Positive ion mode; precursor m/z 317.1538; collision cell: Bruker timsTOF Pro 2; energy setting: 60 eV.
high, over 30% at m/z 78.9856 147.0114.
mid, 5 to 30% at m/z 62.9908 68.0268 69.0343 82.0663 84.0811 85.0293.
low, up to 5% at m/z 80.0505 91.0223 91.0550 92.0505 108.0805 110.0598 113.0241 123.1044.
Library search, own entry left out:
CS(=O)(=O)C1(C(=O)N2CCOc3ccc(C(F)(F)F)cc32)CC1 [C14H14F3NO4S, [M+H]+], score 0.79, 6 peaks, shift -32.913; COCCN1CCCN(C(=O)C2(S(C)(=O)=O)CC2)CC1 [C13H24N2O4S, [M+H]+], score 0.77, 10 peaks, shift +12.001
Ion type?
[M+H]+
Monoisotopic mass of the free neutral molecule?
316.1457
Which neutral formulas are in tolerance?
C11H25FN2O5S (-0.9 ppm), C14H24N2O4S (+2.7 ppm), C19H21FO3 (-3.0 ppm); 43 CHNOPSFCl formulas within 10 ppm
Anyone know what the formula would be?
C14H24N2O4S
Write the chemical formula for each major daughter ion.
147.0114 C5H7O3S+, 84.0811 C5H10N+, 78.9856 CH3O2S+
Detected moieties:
amide; lactam; sulfone; piperazine
Best-matching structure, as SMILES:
CC(C)N1C(=O)CN(C(=O)C2(S(C)(=O)=O)CC2)CC1(C)C
What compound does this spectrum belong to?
4-(1-methanesulfonylcyclopropanecarbonyl)-6,6-dimethyl-1-(propan-2-yl)piperazin-2-one
